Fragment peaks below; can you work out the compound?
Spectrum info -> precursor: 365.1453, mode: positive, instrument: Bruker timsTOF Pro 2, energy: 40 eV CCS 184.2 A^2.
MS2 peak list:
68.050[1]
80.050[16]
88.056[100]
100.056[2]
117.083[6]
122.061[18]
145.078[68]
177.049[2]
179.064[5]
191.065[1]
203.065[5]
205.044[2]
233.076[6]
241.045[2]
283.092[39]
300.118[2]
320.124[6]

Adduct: [M+H]+
Neutral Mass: 364.1369
Precursor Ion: C17H22FN4O2S+
Fragments: 320.124 C16H19FN3OS+, 145.078 C6H10FN2O+, 122.061 C7H8NO+, 117.083 C5H10FN2+, 88.056 C4H7FN+, 80.050 C5H6N+
Formula: C17H21FN4O2S
Smiles: N#Cc1c(NC(=O)CCN2CC(F)CC2C(N)=O)sc2c1CCCC2
